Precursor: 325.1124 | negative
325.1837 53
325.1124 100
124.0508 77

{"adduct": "[M-H]-", "formula": "C17H18N4OS", "smiles": "Cc1ccccc1-c1nc(C)c(CNC(=O)Cn2cccn2)s1", "instrument": "Orbitrap ID-X", "collision_energy": "20% (normalized)"}
